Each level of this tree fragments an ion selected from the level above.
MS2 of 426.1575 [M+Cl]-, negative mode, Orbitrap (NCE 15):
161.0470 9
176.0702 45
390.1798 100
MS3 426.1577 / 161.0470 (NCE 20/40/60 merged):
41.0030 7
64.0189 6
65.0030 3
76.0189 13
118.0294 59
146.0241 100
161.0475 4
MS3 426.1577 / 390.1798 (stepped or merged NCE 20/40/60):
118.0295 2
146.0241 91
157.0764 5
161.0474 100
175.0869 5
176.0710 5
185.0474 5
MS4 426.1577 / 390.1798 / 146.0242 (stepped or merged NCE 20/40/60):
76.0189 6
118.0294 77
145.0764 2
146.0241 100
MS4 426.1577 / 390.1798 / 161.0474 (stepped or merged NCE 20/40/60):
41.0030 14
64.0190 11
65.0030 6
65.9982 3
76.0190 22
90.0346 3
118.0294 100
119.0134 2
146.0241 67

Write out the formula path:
C23H25ClN3O3-, minus ClH gives C23H24N3O3-
Question: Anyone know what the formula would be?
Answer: C23H25N3O3
Question: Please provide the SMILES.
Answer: CCC1=Nc2ccccc2N=C(NC(=O)C2CC2)C1c1ccc(OC)c(OC)c1
